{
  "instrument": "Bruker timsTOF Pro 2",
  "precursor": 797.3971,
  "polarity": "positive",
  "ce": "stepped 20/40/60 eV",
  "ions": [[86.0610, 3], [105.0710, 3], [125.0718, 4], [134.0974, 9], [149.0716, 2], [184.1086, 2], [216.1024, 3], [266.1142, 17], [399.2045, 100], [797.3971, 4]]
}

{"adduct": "[2M+H]+", "formula": "C21H26N4O4", "groups": "amide; lactam; alcohol; benzene ring; pyrrolidine", "smiles": "CCc1nnc(C2CC(O)CN2C(=O)C2CC(=O)N(CCc3ccccc3)C2)o1"}
